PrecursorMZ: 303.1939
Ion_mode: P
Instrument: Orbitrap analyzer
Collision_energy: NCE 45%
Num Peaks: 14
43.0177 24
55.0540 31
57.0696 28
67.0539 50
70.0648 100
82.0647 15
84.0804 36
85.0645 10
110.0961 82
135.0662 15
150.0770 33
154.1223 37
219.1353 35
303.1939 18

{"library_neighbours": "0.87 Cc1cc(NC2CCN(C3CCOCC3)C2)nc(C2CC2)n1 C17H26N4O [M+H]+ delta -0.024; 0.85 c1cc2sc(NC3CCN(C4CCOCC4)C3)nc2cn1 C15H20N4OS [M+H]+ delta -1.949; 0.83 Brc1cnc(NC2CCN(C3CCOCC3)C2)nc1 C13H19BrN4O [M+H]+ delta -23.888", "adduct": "[M+H]+", "neutral_mass": "302.1855", "formula": "C15H22N6O", "fragments": "154.1223 C9H16NO+, 110.0961 C7H12N+, 84.0804 C5H10N+, 70.0648 C4H8N+, 67.0539 C5H7+", "diagnostic_ions": "70.0648 = pyrrolinium (proline/pyrrolidine immonium), 57.0696 = butyl cation", "smiles": "Cc1cc(NC2CCN(C3CCOCC3)C2)n2ncnc2n1"}
